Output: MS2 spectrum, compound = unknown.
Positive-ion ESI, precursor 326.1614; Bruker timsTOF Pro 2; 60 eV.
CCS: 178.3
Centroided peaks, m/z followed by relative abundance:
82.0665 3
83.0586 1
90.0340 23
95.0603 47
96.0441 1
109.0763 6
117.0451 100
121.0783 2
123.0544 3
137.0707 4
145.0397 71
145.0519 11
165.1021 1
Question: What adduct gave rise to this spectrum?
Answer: [M+H]+
Question: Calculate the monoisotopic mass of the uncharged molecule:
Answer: 325.1539
Question: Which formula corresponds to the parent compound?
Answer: C17H19N5O2
Question: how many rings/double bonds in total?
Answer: 11
Question: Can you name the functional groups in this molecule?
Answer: amide, benzene ring, imidazole, pyrazole
Question: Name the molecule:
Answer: N-[(2R,3S)-2-(1-methyl-1H-pyrazol-4-yl)oxan-3-yl]-1H-1,3-benzodiazole-4-carboxamide
Question: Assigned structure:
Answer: Cn1cc(C2OCCCC2NC(=O)c2cccc3[nH]cnc23)cn1
